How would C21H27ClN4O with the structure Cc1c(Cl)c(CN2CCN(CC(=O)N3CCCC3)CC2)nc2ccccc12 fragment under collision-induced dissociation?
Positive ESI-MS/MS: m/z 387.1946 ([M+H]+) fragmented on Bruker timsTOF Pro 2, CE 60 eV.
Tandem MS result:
#peak_mz | I(rel)
216.0576 | 200
204.0584 | 290
190.0423 | 651
178.0424 | 267
154.0657 | 771
111.0922 | 739
98.0839 | 999
97.0761 | 546
84.0809 | 268
83.0605 | 230
70.0654 | 203
